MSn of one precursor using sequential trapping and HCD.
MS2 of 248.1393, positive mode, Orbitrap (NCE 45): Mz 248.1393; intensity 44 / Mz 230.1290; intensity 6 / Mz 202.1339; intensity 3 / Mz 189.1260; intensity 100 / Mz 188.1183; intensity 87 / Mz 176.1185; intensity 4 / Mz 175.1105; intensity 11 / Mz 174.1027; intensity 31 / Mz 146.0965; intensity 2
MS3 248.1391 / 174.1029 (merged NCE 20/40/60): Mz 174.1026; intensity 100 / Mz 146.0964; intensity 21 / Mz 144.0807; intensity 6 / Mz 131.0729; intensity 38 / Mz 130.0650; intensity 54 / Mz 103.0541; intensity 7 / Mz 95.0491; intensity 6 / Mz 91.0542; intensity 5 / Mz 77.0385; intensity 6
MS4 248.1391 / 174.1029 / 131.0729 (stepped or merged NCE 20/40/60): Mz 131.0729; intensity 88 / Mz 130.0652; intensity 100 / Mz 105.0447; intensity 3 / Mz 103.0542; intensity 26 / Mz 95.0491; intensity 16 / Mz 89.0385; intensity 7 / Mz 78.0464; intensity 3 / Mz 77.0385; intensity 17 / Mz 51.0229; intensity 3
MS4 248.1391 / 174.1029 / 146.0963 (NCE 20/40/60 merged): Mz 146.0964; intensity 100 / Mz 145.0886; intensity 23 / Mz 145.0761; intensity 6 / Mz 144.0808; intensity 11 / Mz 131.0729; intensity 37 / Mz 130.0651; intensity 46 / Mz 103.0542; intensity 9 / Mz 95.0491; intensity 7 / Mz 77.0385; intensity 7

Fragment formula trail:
C13H18N3O2+, minus C3H6O2 gives C10H12N3+, minus CH3N2 gives C9H9N+
C13H18N3O2+, minus C3H6O2 gives C10H12N3+, minus N2 gives C10H12N+
- What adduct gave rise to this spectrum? [M+H]+
- What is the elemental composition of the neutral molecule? C13H17N3O2
- Annotation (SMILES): c12c(C)nn(C)c1nc(C)c(CCC(=O)O)c2C
